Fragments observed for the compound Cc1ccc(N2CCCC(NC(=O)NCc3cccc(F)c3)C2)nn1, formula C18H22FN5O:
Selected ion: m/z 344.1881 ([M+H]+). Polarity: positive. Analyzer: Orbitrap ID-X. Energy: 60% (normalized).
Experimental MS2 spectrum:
mz;RelativeIntensity;Annotation
57.070;6;C4H9+
95.060;15;C5H7N2+
109.045;6;C7H6F+
122.071;23;C6H8N3+
134.071;5;C7H8N3+
148.087;100;C8H10N3+
176.118;68;C10H14N3+
219.124;36;C11H15N4O+
